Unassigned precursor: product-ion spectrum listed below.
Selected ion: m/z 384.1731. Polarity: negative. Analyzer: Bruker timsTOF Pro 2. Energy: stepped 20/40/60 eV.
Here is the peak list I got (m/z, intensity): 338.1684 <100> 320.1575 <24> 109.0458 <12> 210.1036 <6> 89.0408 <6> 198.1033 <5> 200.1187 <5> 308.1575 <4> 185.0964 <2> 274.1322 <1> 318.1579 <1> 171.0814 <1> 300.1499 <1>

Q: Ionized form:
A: [M+HCOO]-
Q: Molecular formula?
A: C20H22FN3O
Q: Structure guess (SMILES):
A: Cc1ccccc1-c1cc(NCc2cccc(C)c2F)n(CCO)n1
